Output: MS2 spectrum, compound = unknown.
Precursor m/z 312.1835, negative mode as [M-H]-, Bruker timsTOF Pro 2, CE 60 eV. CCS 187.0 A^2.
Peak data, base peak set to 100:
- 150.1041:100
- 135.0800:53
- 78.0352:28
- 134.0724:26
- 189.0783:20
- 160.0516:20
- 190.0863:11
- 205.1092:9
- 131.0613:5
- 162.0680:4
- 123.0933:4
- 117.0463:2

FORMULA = C17H23N5O
SMILES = CC(c1cccnc1)N(C)C(=O)Nc1cnc(C(C)(C)C)nc1
